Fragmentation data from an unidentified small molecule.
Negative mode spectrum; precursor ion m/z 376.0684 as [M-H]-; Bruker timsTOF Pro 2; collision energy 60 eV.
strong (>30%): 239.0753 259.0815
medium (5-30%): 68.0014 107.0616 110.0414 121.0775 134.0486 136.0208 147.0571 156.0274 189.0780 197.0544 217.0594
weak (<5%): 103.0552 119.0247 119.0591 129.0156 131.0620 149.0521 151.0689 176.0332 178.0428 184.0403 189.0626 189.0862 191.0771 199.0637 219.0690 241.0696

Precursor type [M-H]-; M(neutral) = 376.0684 + 1.0073 = 377.0757 Da.
Formula: C13H14F3N5O3S, -3.4 ppm, RDBE 8 (one of 146 candidates at 10 ppm).
How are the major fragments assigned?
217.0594 C9H8F3N2O-, loss of C4H5N3O2S
149.0521 C8H6FN2-, loss of C5H7F2N3O3S
121.0775 C7H9N2-, loss of C6H4F3N3O3S
107.0616 C6H7N2-, loss of C7H6F3N3O3S
Spectrum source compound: COC(=O)c1nsc(NC(=O)Cc2c(C)nn(CC(F)(F)F)c2C)n1, C13H14F3N5O3S.
